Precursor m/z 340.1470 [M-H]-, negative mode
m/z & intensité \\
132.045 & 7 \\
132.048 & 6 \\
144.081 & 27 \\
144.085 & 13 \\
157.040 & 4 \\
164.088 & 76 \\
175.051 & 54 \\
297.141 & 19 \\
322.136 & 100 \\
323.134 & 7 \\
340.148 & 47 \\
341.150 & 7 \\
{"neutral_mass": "341.1540", "formula": "C19H20FN3O2", "fragments": "322.136 C19H17FN3O-, 297.141 C18H18FN2O-, 175.051 C9H7N2O2-, 164.088 C10H11FN-, 157.040 C9H5N2O-, 144.081 C10H10N-, 132.045 C8H6NO-", "smiles": "Cc1c(NC(=O)c2ccc(N3CCCC3)c(F)c2)cccc1C(N)=O", "instrument": "Bruker timsTOF Pro 2", "collision_energy": "40 eV", "ccs": "191.2"}
